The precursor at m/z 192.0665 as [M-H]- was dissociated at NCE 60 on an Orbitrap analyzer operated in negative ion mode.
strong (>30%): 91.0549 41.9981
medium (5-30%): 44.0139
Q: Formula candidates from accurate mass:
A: C8H13F2NS (+0.5 ppm), C10H11NO3 (-0.6 ppm), C5H12ClN5O (+3.8 ppm)
Q: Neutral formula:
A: C10H11NO3
Q: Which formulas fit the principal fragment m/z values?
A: 91.0549 C7H7-; 44.0139 CH2NO-; 41.9981 CNO-
Q: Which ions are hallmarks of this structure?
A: 41.9981 = cyanate
Q: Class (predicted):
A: Benzenoids > Benzene and substituted derivatives > Benzoic acids and derivatives
Q: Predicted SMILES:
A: Cc1ccccc1C(=O)NCC(=O)O
Q: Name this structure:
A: 2-Methylhippuric acid
